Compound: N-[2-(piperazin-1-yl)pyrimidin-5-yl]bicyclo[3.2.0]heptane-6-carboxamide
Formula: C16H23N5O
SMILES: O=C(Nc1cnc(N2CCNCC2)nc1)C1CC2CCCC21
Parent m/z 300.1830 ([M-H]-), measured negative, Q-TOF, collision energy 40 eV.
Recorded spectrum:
108.044 (8, C6H6NO-), 134.060 (13), 162.055 (7, C7H6N4O-), 175.061 (4, C8H7N4O-), 178.110 (79, C8H12N5-), 187.063 (4, C9H7N4O-), 202.109 (2, C10H12N5-), 232.121 (100, C11H14N5O-), 300.183 (43, C16H22N5O-)
